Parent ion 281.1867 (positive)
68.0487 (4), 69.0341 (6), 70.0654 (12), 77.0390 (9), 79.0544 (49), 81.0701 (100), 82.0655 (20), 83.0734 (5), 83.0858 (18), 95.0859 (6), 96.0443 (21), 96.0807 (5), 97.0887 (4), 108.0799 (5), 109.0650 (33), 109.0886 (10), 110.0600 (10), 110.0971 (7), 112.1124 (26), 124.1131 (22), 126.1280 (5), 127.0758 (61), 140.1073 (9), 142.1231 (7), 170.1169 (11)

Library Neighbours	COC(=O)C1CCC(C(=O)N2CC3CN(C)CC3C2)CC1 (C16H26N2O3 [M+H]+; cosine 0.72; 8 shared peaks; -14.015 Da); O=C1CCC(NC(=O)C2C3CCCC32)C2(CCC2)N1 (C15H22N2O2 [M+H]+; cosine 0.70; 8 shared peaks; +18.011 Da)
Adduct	[M+H]+
Neutral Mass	280.1787
Candidate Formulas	C15H24N2O3 (+2.6 ppm), C10H25ClN6O (+5.7 ppm), C9H25N6O2P (+6.3 ppm), C15H24F4 (-7.1 ppm), C8H21FN8O2 (+8.1 ppm); 13 CHNOPSFCl formulas within 10 ppm
Formula	C15H24N2O3
Fragments	127.0758 C7H11O2+; 81.0701 C6H9+; 79.0544 C6H7+
Diagnostic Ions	70.0654 = pyrrolinium (proline/pyrrolidine immonium)
Rdbe	5
Smiles	CCOC(=O)C1(C(C)C)CCN(Cc2ncc(C)o2)C1
Name	ethyl 1-[(5-methyl-1,3-oxazol-2-yl)methyl]-3-(propan-2-yl)pyrrolidine-3-carboxylate
Instrument	Bruker timsTOF Pro 2
Collision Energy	60 eV
Ccs	166.8
